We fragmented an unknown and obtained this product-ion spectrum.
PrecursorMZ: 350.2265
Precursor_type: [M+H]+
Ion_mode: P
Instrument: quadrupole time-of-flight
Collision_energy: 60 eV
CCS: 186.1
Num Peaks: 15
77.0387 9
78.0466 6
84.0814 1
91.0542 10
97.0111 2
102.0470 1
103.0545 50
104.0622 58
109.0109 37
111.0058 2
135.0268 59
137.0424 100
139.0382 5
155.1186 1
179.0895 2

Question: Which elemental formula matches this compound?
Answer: C19H31N3OS
Question: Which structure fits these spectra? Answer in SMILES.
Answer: CC(C)Sc1ccc(C(C)NC(=O)N2CCC(CN(C)C)C2)cc1
